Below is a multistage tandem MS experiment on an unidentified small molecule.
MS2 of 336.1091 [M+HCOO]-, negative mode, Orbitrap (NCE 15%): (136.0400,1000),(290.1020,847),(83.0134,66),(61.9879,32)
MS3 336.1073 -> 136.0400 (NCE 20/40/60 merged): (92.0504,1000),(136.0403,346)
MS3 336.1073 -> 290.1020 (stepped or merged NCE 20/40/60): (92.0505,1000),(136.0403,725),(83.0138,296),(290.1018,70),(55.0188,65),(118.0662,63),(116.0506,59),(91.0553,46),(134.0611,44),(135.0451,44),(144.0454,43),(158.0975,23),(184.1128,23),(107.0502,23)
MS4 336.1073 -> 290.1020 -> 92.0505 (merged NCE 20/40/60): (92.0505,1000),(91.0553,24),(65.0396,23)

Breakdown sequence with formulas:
C16H18NO7- -(C9H12O5)-> C7H6NO2-
C16H18NO7- -(CH2O2)-> C15H16NO5- -(C9H10O5)-> C6H6N-
Question: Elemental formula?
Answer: C15H17NO5
Question: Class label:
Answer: Benzenoids > Benzene and substituted derivatives > Benzoic acids and derivatives
Question: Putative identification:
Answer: 4-[[(2R,3R)-2-[(E,1R)-1-hydroxybut-2-enyl]-5-oxooxolan-3-yl]amino]benzoic acid
Question: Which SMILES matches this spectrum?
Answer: CC=CC(O)C1OC(=O)CC1Nc1ccc(C(=O)O)cc1
